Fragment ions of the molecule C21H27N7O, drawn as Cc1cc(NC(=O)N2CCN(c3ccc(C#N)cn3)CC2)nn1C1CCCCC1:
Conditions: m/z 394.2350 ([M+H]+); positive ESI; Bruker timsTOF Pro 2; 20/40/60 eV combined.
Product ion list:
strong (>30%): 206.1302 [C11H16N3O+] 124.0515 [C5H6N3O+]
medium (5-30%): 394.2360 [C21H28N7O+] 146.0722 [C8H8N3+] 189.1143 [C10H13N4+]
weak (<5%): 172.0879 [C10H10N3+] 96.0566 [C4H6N3+] 83.0866 [C6H11+]
CCS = 192.5
